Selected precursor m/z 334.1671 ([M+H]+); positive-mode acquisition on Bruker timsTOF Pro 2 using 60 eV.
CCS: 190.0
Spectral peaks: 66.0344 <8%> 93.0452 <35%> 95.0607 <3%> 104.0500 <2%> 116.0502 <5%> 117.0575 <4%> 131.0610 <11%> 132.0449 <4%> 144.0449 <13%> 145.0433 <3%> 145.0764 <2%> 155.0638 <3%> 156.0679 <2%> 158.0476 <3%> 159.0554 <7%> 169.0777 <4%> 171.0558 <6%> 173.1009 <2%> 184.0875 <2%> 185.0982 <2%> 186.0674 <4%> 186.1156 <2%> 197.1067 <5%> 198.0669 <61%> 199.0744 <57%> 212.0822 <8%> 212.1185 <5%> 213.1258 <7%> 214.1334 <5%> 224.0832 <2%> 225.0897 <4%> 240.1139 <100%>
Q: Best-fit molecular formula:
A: C19H19N5O
Q: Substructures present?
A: amide, benzene ring, imidazole
Q: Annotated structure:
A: Cc1cnc(C(=O)Nc2cccc(-c3cn4c(n3)CCCC4)c2)cn1
